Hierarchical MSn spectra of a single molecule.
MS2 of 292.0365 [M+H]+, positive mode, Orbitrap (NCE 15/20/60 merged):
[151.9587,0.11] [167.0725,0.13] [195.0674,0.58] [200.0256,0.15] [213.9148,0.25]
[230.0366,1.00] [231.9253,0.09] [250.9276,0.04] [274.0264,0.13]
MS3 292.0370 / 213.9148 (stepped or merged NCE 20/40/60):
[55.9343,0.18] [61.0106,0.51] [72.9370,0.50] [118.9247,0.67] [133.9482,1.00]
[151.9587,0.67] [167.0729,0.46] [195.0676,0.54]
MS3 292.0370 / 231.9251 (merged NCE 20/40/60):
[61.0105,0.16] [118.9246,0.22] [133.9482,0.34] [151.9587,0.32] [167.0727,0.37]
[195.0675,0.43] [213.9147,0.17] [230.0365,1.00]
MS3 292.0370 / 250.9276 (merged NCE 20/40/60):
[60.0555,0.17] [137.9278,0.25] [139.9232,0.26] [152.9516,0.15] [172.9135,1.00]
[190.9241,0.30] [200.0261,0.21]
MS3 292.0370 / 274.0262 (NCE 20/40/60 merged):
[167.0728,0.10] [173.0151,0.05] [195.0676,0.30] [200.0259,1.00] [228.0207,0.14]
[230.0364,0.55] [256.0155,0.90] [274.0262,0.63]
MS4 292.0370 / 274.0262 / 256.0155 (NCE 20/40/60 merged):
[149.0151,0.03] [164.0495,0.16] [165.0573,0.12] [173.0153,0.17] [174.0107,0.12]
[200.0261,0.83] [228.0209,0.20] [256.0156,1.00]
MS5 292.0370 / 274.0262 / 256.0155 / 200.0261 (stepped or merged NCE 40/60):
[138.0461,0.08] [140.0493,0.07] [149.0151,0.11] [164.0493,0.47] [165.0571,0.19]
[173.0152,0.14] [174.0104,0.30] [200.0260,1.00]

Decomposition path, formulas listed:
C14H11ClNO4+, minus H2O gives C14H9ClNO3+, minus H2O gives C14H7ClNO2+, minus C2O2 gives C12H7ClN+
{"formula": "C14H10ClNO4", "smiles": "O=C(O)c1ccccc1Nc1cc(Cl)ccc1C(=O)O", "name": "Lobenzarit"}
